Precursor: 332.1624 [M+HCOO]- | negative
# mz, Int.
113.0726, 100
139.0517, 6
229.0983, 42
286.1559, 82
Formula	C16H21N3O2
Neutral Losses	CH2O2 (formic acid from the adduct) to 286.1559
Rdbe	8
Smiles	C=CCNC(=O)CNC(=O)NCc1ccc2c(c1)CCC2
Name	2-({[(2,3-dihydro-1H-inden-5-yl)methyl]carbamoyl}amino)-N-(prop-2-en-1-yl)acetamide
Instrument	Bruker timsTOF Pro 2
Collision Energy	20 eV
Ccs	183.7
